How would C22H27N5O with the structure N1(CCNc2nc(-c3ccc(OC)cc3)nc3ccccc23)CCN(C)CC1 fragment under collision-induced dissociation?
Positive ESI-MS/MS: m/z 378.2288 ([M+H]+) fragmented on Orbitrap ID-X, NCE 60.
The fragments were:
42.0337 52 C2H4N+
56.0492 91 C3H6N+
58.0649 59 C3H8N+
70.0648 698 C4H8N+
84.0804 697 C5H10N+
97.0757 23 C5H9N2+
98.0835 151 C5H10N2+
112.0991 49 C6H12N2+
127.1226 999 C7H15N2+
201.0662 26
234.1026 76 C15H12N3+
235.0864 221 C15H11N2O+
235.1108 97
237.1018 60 C15H13N2O+
251.1177 66
263.1051 314 C16H13N3O+
278.1290 905 C17H16N3O+
322.0986 110
